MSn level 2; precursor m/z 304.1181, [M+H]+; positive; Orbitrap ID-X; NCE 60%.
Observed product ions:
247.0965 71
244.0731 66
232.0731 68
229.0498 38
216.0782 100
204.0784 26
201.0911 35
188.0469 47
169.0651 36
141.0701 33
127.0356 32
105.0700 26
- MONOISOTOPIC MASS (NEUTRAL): 303.1107
- Elemental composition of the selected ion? C16H18NO5+
- Which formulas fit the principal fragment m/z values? 247.0965 C14H15O4+, 244.0731 C14H12O4+, 232.0731 C13H12O4+, 216.0782 C13H12O3+, 188.0469 C11H8O3+
- Can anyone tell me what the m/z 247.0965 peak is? C14H15O4+
- Precursor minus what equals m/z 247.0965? C2H3NO
- Anyone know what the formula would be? C16H17NO5
- rdbe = 9
- What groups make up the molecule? amide, methoxy, benzene ring
- Give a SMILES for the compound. COc1ccc2c3c(c(=O)oc2c1OCC(N)=O)CCCC3
